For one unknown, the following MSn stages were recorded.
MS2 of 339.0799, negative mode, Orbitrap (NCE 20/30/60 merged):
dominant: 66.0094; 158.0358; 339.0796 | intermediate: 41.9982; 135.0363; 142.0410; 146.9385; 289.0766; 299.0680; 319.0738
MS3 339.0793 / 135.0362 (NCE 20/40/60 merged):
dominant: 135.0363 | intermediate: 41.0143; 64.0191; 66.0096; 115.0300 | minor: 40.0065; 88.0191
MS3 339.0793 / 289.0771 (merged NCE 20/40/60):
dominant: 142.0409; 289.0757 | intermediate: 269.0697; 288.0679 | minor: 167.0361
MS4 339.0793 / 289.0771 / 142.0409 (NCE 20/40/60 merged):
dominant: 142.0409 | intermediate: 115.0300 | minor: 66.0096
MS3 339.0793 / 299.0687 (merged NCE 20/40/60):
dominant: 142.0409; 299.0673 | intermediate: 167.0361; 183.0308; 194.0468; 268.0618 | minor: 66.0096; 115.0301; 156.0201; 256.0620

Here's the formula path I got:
C16H9F2N6O-, minus F2H2 gives C16H7N6O-
{"adduct": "[M-H]-", "formula": "C16H10F2N6O", "class": "Aniline and substituted anilines", "smiles": "Fc1ccccc1Nc1nc2nonc2nc1Nc1ccccc1F"}
